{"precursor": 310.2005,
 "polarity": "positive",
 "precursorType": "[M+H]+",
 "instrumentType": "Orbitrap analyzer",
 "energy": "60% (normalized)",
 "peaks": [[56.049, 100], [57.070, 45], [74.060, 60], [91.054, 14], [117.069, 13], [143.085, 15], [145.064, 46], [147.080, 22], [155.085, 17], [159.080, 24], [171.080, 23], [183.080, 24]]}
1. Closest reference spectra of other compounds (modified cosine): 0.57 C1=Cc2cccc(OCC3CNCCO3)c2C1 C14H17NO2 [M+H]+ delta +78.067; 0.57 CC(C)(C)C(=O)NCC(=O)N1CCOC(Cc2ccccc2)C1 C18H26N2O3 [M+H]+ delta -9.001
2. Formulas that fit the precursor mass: C12H28ClN5O2 (+0.2 ppm), C11H28N5O3P (+0.8 ppm), C18H28FNS (+1.9 ppm), C17H27NO4 (-2.5 ppm); 7 CHNOPSFCl formulas within 5 ppm
3. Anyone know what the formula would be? C17H27NO4
4. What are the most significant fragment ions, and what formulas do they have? 145.064 C10H9O+; 74.060 C3H8NO+; 56.049 C3H6N+
5. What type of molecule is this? Tetralins
6. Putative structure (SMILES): CC(C)(C)NCC(O)COc1cccc2c1CC(O)C(O)C2
7. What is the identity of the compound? nadolol
